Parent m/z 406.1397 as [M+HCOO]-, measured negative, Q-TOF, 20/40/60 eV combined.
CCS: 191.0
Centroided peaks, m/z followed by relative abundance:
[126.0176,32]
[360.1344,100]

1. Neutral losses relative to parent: CH2O2 (formic acid from the adduct) to 360.1344
2. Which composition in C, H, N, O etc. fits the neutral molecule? C16H19F4N3O2
3. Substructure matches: amide; aniline nitrogen; benzene ring; piperazine; trifluoromethyl; aryl fluoride
4. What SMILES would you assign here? O=C(CC(F)(F)F)NCCC(=O)N1CCN(c2ccc(F)cc2)CC1
5. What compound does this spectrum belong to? 3,3,3-trifluoro-N-{3-[4-(4-fluorophenyl)piperazin-1-yl]-3-oxopropyl}propanamide
